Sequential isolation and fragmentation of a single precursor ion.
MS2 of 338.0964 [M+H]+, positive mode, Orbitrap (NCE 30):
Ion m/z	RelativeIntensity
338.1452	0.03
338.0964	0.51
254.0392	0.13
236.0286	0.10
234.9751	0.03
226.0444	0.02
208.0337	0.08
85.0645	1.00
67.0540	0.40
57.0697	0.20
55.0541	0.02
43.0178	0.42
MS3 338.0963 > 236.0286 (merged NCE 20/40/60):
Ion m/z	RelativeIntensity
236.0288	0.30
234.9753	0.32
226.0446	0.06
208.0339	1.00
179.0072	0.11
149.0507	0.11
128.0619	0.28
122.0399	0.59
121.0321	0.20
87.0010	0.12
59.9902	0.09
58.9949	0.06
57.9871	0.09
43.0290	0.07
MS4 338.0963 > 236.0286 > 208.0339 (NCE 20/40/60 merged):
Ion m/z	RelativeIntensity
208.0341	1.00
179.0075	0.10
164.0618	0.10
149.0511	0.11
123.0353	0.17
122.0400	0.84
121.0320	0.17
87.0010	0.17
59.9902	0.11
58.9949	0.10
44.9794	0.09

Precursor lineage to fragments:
C15H17FN3O3S+ -(C5H10O2)-> C10H7FN3OS+ -(CO)-> C9H7FN3S+
{"formula": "C15H16FN3O3S", "smiles": "O=C(O)CSc1nnc(-c2ccc(F)cc2)n1CC1CCCO1"}
